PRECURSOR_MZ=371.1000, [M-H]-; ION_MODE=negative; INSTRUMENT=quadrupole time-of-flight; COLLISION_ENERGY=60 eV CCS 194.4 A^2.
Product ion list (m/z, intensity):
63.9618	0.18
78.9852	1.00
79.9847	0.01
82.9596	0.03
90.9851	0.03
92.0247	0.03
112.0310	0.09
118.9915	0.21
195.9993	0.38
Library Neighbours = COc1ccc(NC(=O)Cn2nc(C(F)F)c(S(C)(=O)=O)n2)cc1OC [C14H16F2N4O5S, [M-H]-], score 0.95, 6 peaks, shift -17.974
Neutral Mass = 372.1068
Candidate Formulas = C9H17F5N4O6 (+1.2 ppm), C15H18F2N4O3S (+1.4 ppm), C11H21ClN4O8 (+6.7 ppm), C14H26ClFN2O2S2 (-9.5 ppm); 129 CHNOPSFCl formulas within 10 ppm
Formula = C15H18F2N4O3S
Smiles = C(=O)(Nc1ccc(C)cc1C)C(C)n1nc(C(F)F)c(S(C)(=O)=O)n1
